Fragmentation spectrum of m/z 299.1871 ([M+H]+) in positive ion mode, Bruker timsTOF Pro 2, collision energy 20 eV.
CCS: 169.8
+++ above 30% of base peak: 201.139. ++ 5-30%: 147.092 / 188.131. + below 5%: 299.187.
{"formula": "C17H22N4O", "smiles": "CCc1nnc(CN2CCN(CC3CC3)c3ccccc32)o1", "name": "1-(cyclopropylmethyl)-4-[(5-ethyl-1,3,4-oxadiazol-2-yl)methyl]-1,2,3,4-tetrahydroquinoxaline"}
